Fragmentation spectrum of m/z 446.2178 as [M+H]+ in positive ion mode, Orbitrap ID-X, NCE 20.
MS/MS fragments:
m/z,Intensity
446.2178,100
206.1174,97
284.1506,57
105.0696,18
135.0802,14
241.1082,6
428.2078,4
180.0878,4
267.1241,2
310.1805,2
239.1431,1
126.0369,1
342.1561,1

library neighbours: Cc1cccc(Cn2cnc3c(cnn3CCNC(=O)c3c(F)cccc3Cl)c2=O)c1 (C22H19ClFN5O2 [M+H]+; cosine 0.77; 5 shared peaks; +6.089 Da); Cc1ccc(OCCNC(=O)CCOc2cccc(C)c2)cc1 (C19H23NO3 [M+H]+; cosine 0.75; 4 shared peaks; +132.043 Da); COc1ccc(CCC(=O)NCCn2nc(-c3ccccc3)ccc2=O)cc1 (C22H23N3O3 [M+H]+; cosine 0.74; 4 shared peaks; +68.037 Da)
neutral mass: 445.2114
candidate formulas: C25H27N5O3 (-1.9 ppm), C25H32FNO3S (+4.1 ppm), C19H33Cl2N7O (-4.1 ppm); 64 CHNOPSFCl formulas within 5 ppm
formula: C25H27N5O3
smiles: CCOc1ccc(CC(=O)NCCn2ncc3c(=O)n(Cc4ccccc4C)cnc32)cc1
